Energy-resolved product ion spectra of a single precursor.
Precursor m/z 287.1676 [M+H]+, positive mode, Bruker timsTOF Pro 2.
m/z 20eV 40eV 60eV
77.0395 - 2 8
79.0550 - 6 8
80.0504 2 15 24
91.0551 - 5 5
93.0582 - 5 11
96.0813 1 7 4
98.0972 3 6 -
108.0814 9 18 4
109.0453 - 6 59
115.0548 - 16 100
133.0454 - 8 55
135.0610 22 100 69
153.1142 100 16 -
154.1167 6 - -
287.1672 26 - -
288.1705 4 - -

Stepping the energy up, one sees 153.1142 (C7H13N4+) lose its lead to 115.0548 (C9H7+).
- Fragment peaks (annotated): 153.1142 C7H13N4+; 135.0610 C9H8F+; 133.0454 C9H6F+; 115.0548 C9H7+; 109.0453 C7H6F+
- Which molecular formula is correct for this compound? C16H19FN4
- Enter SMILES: C1CNCC(c2cn(C3CCc4c(F)cccc43)nn2)C1
